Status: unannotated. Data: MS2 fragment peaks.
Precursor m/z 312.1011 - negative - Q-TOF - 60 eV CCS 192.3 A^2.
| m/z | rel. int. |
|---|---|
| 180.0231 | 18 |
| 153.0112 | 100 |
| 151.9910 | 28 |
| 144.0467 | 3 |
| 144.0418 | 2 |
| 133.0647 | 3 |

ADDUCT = [M-H]-
FORMULA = C15H20ClNO4
SMILES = CC(C)Oc1ccc(CN2CCOCC2C(=O)O)cc1Cl
NAME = 4-{[3-chloro-4-(propan-2-yloxy)phenyl]methyl}morpholine-3-carboxylic acid
